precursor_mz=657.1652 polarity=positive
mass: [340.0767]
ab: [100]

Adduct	[2M+Na]+
Formula	C12H19N3O3S2
Rdbe	5
Instrument	Bruker timsTOF Pro 2
Collision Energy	40 eV
Ccs	235.8
